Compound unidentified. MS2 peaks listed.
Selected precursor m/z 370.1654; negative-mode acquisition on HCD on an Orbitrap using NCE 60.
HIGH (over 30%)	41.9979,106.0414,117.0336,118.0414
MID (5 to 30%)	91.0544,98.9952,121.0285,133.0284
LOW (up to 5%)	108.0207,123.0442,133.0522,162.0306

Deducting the [M-H]- adduct from the precursor gives 370.1654 + 1.0073 = 371.1727 Da.
Filtering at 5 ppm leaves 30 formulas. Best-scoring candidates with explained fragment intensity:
C16H26ClN5O3 +0.7 ppm, 100%
C15H26N5O4P +1.2 ppm, 100%
C21H25NO5 -1.6 ppm, 100%
C14H22FN7O4 +2.5 ppm, 100%
C14H25N7O3S -3.5 ppm, 100%
Tie-break: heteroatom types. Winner C21H25NO5 (-1.6 ppm, RDBE 10); runner-up C16H26ClN5O3 needs more element kinds.
With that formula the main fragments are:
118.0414 C8H6O-, loss of C13H18NO4
117.0336 C8H5O-, loss of C13H19NO4
106.0414 C7H6O-, loss of C14H18NO4
91.0544 C7H7-, loss of C14H17NO5
41.9979 CNO-, loss of C20H24O4; cyanate
These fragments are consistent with Boc-Tyr(Bzl)-OH, C21H25NO5 (c1(COc2ccc(CC(NC(=O)OC(C)(C)C)C(=O)O)cc2)ccccc1).
Chemical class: Amino acids, peptides, and analogues
